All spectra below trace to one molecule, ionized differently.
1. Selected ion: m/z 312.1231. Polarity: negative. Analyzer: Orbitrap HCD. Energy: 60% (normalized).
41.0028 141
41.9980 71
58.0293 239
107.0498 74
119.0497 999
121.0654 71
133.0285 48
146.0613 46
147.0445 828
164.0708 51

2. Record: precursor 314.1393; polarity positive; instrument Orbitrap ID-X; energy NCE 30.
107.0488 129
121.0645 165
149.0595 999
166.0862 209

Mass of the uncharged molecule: 313.1304 from 312.1231 as [M-H]-, 313.1320 from 314.1393 as [M+H]+.
1. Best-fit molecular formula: C18H19NO4
2. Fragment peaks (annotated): from the [M-H]- precursor, 147.0445 C9H7O2-; 119.0497 C8H7O-; 107.0498 C7H7O-; 58.0293 C2H4NO-; 41.0028 C2HO-
3. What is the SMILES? O=C(NCCc1ccc2c(c1)OCO2)c1ccccc1CCO
4. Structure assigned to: N-[2-(1,3-benzodioxol-5-yl)ethyl]-2-(2-hydroxyethyl)benzamide
